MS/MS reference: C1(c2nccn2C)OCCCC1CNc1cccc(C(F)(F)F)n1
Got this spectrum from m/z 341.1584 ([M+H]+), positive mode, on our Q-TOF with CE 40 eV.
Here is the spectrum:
MZ | 95.0607 | 121.0764 | 122.0840 | 149.1077 | 155.0419 | 167.1185 | 175.0482 | 179.1184
Int. | 32 | 34 | 51 | 114 | 47 | 999 | 185 | 71
label | C5H7N2+ | C7H9N2+ | C7H10N2+ | C9H13N2+ | C7H5F2N2+ | C9H15N2O+ | C7H6F3N2+ | C10H15N2O+
